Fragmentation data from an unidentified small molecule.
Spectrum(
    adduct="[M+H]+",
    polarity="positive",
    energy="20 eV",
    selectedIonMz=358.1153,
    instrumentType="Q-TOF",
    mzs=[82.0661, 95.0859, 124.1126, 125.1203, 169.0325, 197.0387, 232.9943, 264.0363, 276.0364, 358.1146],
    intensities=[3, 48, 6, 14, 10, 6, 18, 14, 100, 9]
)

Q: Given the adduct [M+H]+, what is the neutral mass? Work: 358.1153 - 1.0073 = 357.1080 Da.
My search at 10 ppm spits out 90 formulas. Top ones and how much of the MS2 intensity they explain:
C15H21FN3O2PS +1.2 ppm, 100%
C14H20N3O6P -2.7 ppm, 100%
C16H23NO4S2 +3.3 ppm, 97%
C12H19F3N3O4P +4.2 ppm, 100%
Explained-intensity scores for C16H23NO4S2 and C14H20N3O6P are indistinguishable; the molecular formula is C16H23NO4S2 (+3.3 ppm, RDBE 6).
Peak-by-peak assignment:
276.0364 C10H14NO4S2+, loss of C6H10
264.0363 C9H14NO4S2+, loss of C7H10
232.9943 C8H9O4S2+, loss of C8H15N
169.0325 C8H9O2S+, loss of C8H15NO2S
125.1203 C8H15N+, loss of C8H9O4S2
124.1126 C8H14N+, loss of C8H10O4S2
95.0859 C7H11+, loss of C9H13NO4S2
82.0661 C5H8N+, loss of C11H16O4S2
Identified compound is N-[(cyclohex-3-en-1-yl)methyl]-5-methanesulfonyl-N,2-dimethylbenzene-1-sulfonamide; C16H23NO4S2; Cc1ccc(S(C)(=O)=O)cc1S(=O)(=O)N(C)CC1CC=CCC1
